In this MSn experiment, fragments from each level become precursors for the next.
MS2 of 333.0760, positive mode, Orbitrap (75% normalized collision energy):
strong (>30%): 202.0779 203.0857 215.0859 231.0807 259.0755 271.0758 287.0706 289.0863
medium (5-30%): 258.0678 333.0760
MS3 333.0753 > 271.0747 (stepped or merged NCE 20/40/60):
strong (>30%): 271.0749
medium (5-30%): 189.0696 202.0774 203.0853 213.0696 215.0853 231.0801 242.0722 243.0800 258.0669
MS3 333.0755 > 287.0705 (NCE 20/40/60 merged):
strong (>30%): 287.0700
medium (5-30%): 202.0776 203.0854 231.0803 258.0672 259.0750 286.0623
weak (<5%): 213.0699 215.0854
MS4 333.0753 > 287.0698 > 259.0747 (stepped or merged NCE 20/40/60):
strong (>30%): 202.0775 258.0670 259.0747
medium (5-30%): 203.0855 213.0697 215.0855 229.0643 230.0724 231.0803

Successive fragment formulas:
C20H13O5+ -(CH2O3)-> C19H11O2+
C20H13O5+ -(CH2O2)-> C19H11O3+ -(CO)-> C18H11O2+
Precursor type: [M+H]+. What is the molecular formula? C20H12O5. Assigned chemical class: 1-benzopyrans. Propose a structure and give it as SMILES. O=C1OC2(c3ccc(O)cc3Oc3cc(O)ccc32)c2ccccc21. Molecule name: fluorescein.
